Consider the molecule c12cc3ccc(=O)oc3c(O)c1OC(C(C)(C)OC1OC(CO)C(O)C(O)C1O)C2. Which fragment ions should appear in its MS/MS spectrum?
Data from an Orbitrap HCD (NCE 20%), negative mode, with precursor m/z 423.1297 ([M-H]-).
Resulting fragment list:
TALL	243.065 [C14H11O4-]; 423.127 [C20H23O10-]
MEDIUM	89.024 [C3H5O3-]; 119.035 [C4H7O4-]; 261.075 [C14H13O5-]
SHORT	59.014 [C2H3O2-]; 71.014 [C3H3O2-]; 101.024 [C4H5O3-]; 113.024 [C5H5O3-]; 179.056 [C6H11O6-]; 245.081 [C14H13O4-]
